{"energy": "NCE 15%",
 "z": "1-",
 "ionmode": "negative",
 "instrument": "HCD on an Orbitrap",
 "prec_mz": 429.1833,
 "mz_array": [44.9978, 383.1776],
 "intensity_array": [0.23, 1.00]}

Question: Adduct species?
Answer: [M+HCOO]-
Question: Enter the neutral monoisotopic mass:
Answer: 384.1849
Question: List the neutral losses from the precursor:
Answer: CH2O2 (formic acid from the adduct) to 383.1776
Question: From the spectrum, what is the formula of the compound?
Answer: C22H25FN2O3
Question: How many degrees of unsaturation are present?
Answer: 11
Question: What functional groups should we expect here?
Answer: amide; alcohol; aniline nitrogen; benzene ring; morpholine; aryl fluoride
Question: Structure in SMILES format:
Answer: O=C(NCC1(C(O)c2ccccc2)CC1)c1cc(F)ccc1N1CCOCC1
